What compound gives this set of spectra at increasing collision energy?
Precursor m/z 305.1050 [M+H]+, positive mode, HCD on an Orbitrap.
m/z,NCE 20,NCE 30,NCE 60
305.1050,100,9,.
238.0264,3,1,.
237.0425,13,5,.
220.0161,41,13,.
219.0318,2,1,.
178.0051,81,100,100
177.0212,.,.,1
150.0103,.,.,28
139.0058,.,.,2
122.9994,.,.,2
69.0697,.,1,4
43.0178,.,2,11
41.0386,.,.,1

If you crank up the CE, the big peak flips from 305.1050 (C16H18ClN2O2+) to 178.0051 (C9H5ClNO+).
Q: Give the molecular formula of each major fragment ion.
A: 237.0425 C11H10ClN2O2+, 220.0161 C11H7ClNO2+, 178.0051 C9H5ClNO+, 150.0103 C8H5ClN+
Q: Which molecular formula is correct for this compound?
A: C16H17ClN2O2
Q: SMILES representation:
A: Cc1onc(-c2ccccc2Cl)c1C(=O)NC1CCCC1
